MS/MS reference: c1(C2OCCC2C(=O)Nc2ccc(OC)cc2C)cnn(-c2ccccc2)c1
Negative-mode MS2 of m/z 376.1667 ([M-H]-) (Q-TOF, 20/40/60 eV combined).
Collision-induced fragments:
#m/z  intensité
92.0490  8
120.0443  39
148.0400  100
183.0926  48
211.0521  13
213.1031  35
330.1420  3
361.1436  17
361.1496  4
376.1676  83
